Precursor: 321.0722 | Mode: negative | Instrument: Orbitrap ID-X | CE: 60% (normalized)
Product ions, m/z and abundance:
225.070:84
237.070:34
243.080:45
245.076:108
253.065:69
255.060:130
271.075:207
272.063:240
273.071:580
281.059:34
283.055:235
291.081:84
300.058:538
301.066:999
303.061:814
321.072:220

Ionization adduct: [M-H]-
Formula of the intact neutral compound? C20H12F2O2
Structure, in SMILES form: c12ccccc1cc(F)c(O)c2-c1c(O)c(F)cc2ccccc12
Identity: (S)-3,3'-Difluoro-[1,1'-binaphthalene]-2,2'-diol
